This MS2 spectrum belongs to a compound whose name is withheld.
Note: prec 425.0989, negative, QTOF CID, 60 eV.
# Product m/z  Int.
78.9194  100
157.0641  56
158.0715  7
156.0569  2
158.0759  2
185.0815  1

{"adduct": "[M-H]-", "formula": "C21H23BrN4O", "smiles": "Brc1ccc(C2(CNC(c3cccnc3)c3ncc[nH]3)CCOCC2)cc1", "name": "{[4-(4-bromophenyl)oxan-4-yl]methyl}[(1H-imidazol-2-yl)(pyridin-3-yl)methyl]amine"}
